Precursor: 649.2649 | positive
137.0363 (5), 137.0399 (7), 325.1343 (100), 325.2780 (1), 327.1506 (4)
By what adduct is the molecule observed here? [2M+H]+
Computed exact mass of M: 324.1274
Provide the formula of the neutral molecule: C19H17FN2O2
Fragment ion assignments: 325.1343 C19H18FN2O2+; 137.0399 C8H6FO+
What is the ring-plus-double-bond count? 12
Any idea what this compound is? 1'-[4-(fluoromethyl)benzoyl]-1,2-dihydrospiro[indole-3,3'-pyrrolidin]-2-one
Proposed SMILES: c1(CF)ccc(C(=O)N2CCC3(C2)C(=O)Nc2ccccc23)cc1
MS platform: Bruker timsTOF Pro 2
Energy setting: 40 eV
Collision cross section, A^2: 247.6
